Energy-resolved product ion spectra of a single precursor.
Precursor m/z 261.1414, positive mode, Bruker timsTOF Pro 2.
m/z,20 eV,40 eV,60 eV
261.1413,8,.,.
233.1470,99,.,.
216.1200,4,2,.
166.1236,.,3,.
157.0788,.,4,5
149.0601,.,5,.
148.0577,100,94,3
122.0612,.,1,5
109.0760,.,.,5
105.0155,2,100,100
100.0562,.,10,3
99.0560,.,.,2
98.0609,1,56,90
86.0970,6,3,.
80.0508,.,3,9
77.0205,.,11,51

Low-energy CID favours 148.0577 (C6H8F2NO+), whereas high-energy CID favours 105.0155 (C4H3F2O+).
{"adduct": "[M+H]+", "formula": "C12H18F2N2O2", "smiles": "CC(C)CC1C(=O)NCCN1C(=O)C1CC1(F)F", "name": "4-(2,2-difluorocyclopropanecarbonyl)-3-(2-methylpropyl)piperazin-2-one"}
